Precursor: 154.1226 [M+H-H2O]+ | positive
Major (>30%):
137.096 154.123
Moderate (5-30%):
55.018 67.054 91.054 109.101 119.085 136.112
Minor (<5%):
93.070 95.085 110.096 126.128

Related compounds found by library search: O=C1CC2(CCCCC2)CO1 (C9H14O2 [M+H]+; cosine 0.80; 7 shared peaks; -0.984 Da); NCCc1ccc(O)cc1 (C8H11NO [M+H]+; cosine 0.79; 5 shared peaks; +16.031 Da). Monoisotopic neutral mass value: 171.1259. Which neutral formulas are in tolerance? C9H17NO2 (-0.2 ppm). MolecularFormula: C9H17NO2. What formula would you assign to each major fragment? 137.096 C9H13O+, 119.085 C9H11+, 109.101 C8H13+, 67.054 C5H7+, 55.018 C3H3O+. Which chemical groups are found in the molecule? carboxylic acid, primary amine. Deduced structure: NCC1(CC(=O)O)CCCCC1. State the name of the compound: gabapentin. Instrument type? Orbitrap ID-X. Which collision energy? 20% (normalized).
